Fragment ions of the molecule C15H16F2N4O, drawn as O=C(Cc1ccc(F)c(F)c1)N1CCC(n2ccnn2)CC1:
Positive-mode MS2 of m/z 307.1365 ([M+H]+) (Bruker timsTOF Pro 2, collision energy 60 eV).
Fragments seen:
84.081 187 C5H10N+
101.020 85
107.030 64 C7H4F+
127.036 999 C7H5F2+
Ion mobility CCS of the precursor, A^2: 167.1
